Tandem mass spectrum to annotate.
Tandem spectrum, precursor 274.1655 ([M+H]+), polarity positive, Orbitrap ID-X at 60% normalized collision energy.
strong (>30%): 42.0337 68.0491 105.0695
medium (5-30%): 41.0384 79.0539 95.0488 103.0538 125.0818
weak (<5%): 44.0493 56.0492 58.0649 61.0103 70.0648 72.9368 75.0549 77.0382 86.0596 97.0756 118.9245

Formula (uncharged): C14H19N5O
Structure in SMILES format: CC(c1ccccc1)N(CC(N)=O)Cc1cn(C)nn1
